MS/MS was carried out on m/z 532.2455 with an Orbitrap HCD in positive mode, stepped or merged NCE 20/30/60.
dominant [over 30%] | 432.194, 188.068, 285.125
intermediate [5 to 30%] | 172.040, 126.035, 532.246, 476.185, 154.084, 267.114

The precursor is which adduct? [M+Na]+
What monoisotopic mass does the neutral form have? 509.2560
Suggest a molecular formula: C25H39N3O6S
Functional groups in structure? carboxylic acid, amide, carbamate, thioether, benzene ring
Best-matching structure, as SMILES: C(=O)(NC(CC(C)C)C(=O)NC(Cc1ccccc1)C(=O)O)C(CCSC)NC(=O)OC(C)(C)C
What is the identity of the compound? Boc-Met-Leu-Phe-OH
